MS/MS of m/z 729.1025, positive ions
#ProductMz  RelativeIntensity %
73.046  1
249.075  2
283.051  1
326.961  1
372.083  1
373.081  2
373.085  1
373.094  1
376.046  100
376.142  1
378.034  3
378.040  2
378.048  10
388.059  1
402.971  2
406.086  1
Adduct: [2M+Na]+
Formula: C16H16FNO3S2
Rdbe: 9
Smiles: c1sc(S(C)(=O)=O)cc1C(=O)N1CCCc2c(C)ccc(F)c21
Instrument: Bruker timsTOF Pro 2
Collision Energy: 40 eV
Ccs: 252.1
